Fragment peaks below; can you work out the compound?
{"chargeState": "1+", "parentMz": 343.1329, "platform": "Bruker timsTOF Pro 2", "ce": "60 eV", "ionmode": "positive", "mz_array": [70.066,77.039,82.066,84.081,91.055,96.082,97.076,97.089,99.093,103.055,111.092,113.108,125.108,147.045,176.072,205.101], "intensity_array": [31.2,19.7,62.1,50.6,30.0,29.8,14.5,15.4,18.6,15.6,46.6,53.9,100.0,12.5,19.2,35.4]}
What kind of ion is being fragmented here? [M+H]+. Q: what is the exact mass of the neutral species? 342.1249. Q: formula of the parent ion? C15H23N2O5S+. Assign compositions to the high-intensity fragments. 125.108 C7H13N2+, 113.108 C6H13N2+, 82.066 C5H8N+. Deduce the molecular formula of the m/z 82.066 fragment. C5H8N+. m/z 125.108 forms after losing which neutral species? C8H10O5S. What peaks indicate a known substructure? 77.039 = phenyl. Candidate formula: C15H22N2O5S. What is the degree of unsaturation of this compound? 6. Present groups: carboxylic acid, tertiary amine, sulfonamide, benzene ring. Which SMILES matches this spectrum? c1ccc(OCCN2CCCN(S(C)(=O)=O)CC2)cc1C(=O)O.
